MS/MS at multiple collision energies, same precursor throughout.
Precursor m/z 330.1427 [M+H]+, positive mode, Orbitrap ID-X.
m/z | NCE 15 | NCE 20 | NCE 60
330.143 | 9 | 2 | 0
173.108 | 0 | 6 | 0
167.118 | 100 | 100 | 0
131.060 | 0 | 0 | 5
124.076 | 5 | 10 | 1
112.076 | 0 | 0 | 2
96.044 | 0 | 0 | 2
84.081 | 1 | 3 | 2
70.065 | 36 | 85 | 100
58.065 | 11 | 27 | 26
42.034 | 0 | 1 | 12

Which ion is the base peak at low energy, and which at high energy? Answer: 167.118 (C9H15N2O+) and 70.065 (C4H8N+), respectively.
What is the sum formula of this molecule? C15H18F3N3O2
Putative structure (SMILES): CN1CC(CN2CC(Oc3ccnc(C(F)(F)F)c3)C2)CC1=O
